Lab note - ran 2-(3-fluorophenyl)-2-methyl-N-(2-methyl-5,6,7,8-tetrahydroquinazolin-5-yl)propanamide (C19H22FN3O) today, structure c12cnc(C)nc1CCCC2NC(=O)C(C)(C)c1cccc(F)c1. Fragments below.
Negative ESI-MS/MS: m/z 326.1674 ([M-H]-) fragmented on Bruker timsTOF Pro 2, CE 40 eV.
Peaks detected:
x 107.061 | int 6 | id C6H7N2-; x 135.062 | int 8 | id C9H8F-; x 137.077 | int 100 | id C9H10F-; x 143.061 | int 29 | id C9H7N2-; x 145.078 | int 7 | id C9H9N2-; x 158.035 | int 6
CCS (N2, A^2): 181.0
